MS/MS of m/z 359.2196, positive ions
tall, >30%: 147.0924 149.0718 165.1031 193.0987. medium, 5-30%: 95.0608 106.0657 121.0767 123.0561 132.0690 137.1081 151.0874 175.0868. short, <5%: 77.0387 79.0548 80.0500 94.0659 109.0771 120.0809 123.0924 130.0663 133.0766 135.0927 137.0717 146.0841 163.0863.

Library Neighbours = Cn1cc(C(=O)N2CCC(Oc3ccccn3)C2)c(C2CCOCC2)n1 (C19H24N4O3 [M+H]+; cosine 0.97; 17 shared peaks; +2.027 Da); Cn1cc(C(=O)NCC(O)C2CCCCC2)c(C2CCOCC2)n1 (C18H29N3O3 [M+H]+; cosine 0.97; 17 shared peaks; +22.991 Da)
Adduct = [M+H]+
Candidate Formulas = C20H29F3O2 (+1.0 ppm), C18H26N6O2 (+1.7 ppm), C19H35O2PS (+7.8 ppm), C16H25F3N6 (+8.5 ppm), C15H27F5N4 (-9.1 ppm); 41 CHNOPSFCl formulas within 10 ppm
Formula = C18H26N6O2
Fragments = 193.0987 C10H13N2O2+, 165.1031 C9H13N2O+, 149.0718 C8H9N2O+, 147.0924 C9H11N2+, 137.1081 C8H13N2+
Smiles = Cn1cc(C(=O)N2CCCC(Cn3cncn3)C2)c(C2CCOCC2)n1
Instrument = Bruker timsTOF Pro 2
Collision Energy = 40 eV
Ccs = 178.8
